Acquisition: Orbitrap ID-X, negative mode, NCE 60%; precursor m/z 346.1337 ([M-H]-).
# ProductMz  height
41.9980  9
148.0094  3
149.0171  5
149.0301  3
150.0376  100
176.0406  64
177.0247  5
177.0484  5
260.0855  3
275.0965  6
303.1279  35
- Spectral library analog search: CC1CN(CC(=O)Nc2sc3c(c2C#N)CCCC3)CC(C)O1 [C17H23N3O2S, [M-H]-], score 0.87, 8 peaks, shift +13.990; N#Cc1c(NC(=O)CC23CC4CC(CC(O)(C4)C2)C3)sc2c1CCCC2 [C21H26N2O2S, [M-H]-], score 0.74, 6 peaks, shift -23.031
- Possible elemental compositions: C16H21N5O2S (-1.8 ppm), C8H23ClFN9OS (-2.6 ppm), C13H27F2NO3S2 (+2.7 ppm); 29 CHNOPSFCl formulas within 5 ppm
- Which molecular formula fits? C16H21N5O2S
- Determine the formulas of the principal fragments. 303.1279 C15H19N4OS-; 275.0965 C13H15N4OS-; 177.0484 C9H9N2S-; 176.0406 C9H8N2S-; 150.0376 C8H8NS-; 149.0301 C8H7NS-; 149.0171 C7H5N2S-; 41.9980 CNO-
- Peaks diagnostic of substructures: 41.9980 = cyanate
- Compound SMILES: N#Cc1c(NC(=O)CN2CCC(NC(N)=O)C2)sc2c1CCCC2
